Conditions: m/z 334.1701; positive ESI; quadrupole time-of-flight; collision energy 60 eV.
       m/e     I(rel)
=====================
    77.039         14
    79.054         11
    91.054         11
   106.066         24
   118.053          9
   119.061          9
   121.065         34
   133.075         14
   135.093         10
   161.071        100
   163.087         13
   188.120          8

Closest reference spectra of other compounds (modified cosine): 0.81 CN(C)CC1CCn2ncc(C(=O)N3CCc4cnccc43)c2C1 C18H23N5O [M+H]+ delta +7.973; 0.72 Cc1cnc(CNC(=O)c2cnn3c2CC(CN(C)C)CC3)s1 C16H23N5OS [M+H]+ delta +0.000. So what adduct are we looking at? [M+H]+. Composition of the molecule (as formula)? C16H23N5OS. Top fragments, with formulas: 163.087 C9H11N2O+, 161.071 C9H9N2O+, 135.093 C8H11N2+, 133.075 C8H9N2+, 119.061 C7H7N2+, 118.053 C7H6N2+, 106.066 C7H8N+, 79.054 C6H7+. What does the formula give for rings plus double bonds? 8. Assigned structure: Cc1nc(CNC(=O)c2cnn3c2CC(CN(C)C)CC3)cs1.
